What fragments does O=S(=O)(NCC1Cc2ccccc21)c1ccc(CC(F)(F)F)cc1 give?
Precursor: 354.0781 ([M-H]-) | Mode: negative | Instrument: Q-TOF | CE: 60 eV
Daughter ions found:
159.0423: 100 "C8H6F3-"; 68.9954: 13 "CF3-"; 130.0655: 8 "C9H8N-"; 175.0375: 3
